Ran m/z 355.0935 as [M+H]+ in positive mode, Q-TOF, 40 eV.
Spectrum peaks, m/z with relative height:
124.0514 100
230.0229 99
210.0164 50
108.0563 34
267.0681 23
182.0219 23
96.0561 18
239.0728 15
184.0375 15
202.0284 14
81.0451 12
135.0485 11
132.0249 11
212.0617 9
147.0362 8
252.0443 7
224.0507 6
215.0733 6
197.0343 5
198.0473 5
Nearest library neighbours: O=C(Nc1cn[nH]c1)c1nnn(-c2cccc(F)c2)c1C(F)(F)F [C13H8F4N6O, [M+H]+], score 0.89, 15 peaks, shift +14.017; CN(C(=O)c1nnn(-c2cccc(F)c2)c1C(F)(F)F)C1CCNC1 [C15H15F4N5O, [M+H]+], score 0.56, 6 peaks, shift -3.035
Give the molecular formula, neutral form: C14H10F4N6O
Formula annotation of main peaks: 124.0514 C5H6N3O+, 96.0561 C4H6N3+, 81.0451 C4H5N2+
Loss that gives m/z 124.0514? C9H5F4N3
Proposed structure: Cn1cc(NC(=O)c2nnn(-c3ccc(F)cc3)c2C(F)(F)F)cn1
